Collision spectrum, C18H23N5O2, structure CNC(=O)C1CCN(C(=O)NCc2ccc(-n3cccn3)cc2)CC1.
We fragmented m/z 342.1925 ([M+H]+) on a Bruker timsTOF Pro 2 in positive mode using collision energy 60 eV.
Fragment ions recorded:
77.038 0.14, 84.081 0.12, 89.039 0.06, 90.047 0.14, 103.054 0.39, 112.076 0.10, 127.055 0.25, 128.062 0.44, 130.065 0.74, 142.053 0.08, 156.069 0.05, 157.077 1.00
CCS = 174.2
